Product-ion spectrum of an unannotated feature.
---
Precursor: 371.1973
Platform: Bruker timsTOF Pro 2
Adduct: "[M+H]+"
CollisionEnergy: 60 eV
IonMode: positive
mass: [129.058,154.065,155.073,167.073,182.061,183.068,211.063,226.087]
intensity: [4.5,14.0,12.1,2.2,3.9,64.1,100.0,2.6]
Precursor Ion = C21H27N2O4+
Fragments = 211.063 C13H9NO2+; 183.068 C12H9NO+; 182.061 C12H8NO+; 155.073 C11H9N+; 154.065 C11H8N+
Formula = C21H26N2O4
Rdbe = 10
Smiles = c1cccc(OC)c1Nc1ccccc1C(=O)NCC1(CCO)CCOC1
